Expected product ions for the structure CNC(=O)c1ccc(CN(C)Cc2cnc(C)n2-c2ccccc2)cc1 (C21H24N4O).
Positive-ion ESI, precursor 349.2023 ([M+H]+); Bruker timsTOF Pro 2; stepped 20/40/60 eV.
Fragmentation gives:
strong (>30%): 120.0812 [C8H10N+] 148.0762 [C9H10NO+] 159.0924 [C10H11N2+] 349.2032 [C21H25N4O+]
medium (5-30%): 91.0543 [C7H7+] 118.0654 [C8H8N+] 160.0902 171.0923 [C11H11N2+]
